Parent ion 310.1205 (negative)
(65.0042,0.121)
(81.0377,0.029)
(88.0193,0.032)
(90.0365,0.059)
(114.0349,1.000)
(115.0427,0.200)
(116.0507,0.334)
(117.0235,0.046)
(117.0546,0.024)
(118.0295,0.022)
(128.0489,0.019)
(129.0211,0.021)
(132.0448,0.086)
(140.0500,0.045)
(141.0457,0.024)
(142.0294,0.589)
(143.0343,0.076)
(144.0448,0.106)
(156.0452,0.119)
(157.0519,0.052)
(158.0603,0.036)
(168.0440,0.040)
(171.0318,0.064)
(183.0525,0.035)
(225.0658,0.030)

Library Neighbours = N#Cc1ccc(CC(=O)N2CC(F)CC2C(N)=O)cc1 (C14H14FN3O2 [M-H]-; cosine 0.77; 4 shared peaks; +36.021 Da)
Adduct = [M-H]-
Formula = C17H17N3O3
Fragments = 225.0658 C13H9N2O2-, 65.0042 C4HO-
Groups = amide; pyridine; furan
Smiles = Cc1cc(-c2cc(C(=O)NC3CC3)c3c(C)noc3n2)c(C)o1
Instrument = Bruker timsTOF Pro 2
Collision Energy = 60 eV
Ccs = 180.0
